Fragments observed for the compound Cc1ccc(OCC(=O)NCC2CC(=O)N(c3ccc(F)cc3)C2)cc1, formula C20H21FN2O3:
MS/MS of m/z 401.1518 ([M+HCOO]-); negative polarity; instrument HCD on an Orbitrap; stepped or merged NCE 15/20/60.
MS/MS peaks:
# 30-100%
44.9976	355.1463
# 5-30%
106.0655	107.0495	110.0405	174.0915	178.0664	297.1404
# 0-5%
125.0237	150.0713
